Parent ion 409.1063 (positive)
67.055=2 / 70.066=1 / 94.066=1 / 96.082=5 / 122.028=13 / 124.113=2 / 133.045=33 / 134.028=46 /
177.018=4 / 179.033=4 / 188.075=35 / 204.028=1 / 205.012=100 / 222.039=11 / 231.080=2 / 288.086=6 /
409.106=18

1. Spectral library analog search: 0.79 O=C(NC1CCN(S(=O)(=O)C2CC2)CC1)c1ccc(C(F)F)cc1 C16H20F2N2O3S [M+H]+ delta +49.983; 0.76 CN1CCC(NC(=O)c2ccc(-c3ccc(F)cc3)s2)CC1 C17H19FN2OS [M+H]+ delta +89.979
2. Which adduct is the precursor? [M+H]+
3. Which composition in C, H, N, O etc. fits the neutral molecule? C19H21FN2O3S2
4. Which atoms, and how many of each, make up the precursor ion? C19H22FN2O3S2+
5. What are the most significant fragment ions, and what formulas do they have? 205.012 C11H6FOS+, 134.028 C4H8NO2S+, 122.028 C3H8NO2S+
6. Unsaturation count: 10
7. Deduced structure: C(C(NC(=O)c1ccc(-c2ccccc2F)s1)C1CC1)N1CCCS1(=O)=O
8. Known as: N-[1-cyclopropyl-2-(1,1-dioxo-1lambda6,2-thiazolidin-2-yl)ethyl]-5-(2-fluorophenyl)thiophene-2-carboxamide
9. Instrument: Bruker timsTOF Pro 2
10. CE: 20/40/60 eV combined
11. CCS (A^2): 196.4
